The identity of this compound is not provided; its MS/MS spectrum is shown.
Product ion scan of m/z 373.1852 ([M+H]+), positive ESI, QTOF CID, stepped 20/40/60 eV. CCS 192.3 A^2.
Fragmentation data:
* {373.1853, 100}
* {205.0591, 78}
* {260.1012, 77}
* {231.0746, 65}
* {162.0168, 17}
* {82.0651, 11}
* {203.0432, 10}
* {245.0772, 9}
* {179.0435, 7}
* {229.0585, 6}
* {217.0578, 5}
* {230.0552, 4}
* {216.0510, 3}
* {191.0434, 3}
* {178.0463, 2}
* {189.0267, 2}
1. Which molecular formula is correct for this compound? C17H23F3N4O2
2. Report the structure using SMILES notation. O=C(CN1CCN(c2ccc(OC(F)(F)F)cn2)CC1)N1CCCCC1
